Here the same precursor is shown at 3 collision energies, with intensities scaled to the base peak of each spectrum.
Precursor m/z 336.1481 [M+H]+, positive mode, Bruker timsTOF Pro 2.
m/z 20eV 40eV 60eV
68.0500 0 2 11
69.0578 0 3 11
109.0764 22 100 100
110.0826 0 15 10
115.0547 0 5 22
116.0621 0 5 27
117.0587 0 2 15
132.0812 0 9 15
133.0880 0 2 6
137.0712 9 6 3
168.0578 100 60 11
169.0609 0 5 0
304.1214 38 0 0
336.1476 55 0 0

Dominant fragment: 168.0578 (C9H11ClN+) at low energy, 109.0764 (C6H9N2+) at high energy.
- Which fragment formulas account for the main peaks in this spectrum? 304.1214 C16H19ClN3O+, 168.0578 C9H11ClN+, 132.0812 C9H10N+, 116.0621 C9H8+, 115.0547 C9H7+, 109.0764 C6H9N2+, 69.0578 C4H7N+, 68.0500 C4H6N+
- Candidate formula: C17H22ClN3O2
- Compound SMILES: COC(c1ccccc1Cl)C(C)NC(=O)Cc1c(C)n[nH]c1C
- What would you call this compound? N-[1-(2-chlorophenyl)-1-methoxypropan-2-yl]-2-(3,5-dimethyl-1H-pyrazol-4-yl)acetamide
